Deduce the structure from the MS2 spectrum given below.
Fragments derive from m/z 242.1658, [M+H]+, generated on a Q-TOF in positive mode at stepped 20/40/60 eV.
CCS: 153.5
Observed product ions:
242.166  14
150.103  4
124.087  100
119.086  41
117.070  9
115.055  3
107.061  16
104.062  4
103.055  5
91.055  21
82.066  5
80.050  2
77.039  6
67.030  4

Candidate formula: C15H19N3
Detected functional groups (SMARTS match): benzene ring, pyrimidine
Annotation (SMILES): Cc1cc(C)nc(NC(C)c2ccccc2C)n1
